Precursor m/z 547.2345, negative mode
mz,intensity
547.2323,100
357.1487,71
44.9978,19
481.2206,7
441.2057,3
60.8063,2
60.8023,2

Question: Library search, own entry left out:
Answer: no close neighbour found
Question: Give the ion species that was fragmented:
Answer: [M+HCOO]-
Question: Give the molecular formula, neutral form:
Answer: C28H35FO7
Question: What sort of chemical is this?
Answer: Pregnane steroids
Question: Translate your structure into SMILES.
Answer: CC(=O)OCC(=O)C12OC3(CCCC3)OC1CC1C3CCC4=CC(=O)C=CC4(C)C3(F)C(O)CC12C
Question: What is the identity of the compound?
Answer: amcinonide
Question: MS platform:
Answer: Orbitrap ID-X
Question: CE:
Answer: 15% (normalized)
